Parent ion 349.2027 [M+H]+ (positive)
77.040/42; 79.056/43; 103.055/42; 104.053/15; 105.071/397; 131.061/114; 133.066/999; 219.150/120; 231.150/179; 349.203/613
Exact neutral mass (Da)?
348.1950
Elemental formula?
C21H24N4O
Ring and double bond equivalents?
12
Functional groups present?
amide; tertiary amine; benzene ring; piperazine; imidazole
Molecular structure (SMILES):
Cc1cccc(C(=O)N2CCN(Cc3nc4ccccc4[nH]3)CC2)c1C
Instrument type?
Bruker timsTOF Pro 2
Collision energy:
stepped 20/40/60 eV
CCS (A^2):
186.3
